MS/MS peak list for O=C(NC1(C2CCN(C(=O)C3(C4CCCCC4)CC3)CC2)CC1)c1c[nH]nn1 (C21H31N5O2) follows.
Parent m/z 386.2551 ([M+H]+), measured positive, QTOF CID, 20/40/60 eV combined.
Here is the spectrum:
386.256 100 "C21H32N5O2+"
151.112 94 "C10H15O+"
81.070 90 "C6H9+"
67.054 22 "C5H7+"
79.054 18 "C6H7+"
123.117 17 "C9H15+"
109.101 15 "C8H13+"
218.140 8 "C11H16N5+"
